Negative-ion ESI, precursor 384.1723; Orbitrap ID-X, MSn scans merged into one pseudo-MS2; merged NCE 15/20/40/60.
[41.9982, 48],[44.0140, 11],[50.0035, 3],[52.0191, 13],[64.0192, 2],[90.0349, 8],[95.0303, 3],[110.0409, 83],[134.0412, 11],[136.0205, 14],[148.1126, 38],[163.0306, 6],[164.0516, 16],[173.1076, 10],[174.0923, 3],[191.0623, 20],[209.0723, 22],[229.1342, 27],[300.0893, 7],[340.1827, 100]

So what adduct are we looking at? [M-H]-
Which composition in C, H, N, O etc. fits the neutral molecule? C21H24FN3O3
Which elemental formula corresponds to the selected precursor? C21H23FN3O3-
Top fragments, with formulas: 340.1827 C20H23FN3O-; 110.0409 C6H5FN-; 41.9982 CNO-
Neutral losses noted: CO2 (carbon dioxide) to 340.1827
SMILES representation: CC(C)(C)c1ccc(NC(=O)NCC2CN(c3ccc(F)cc3)C(=O)O2)cc1
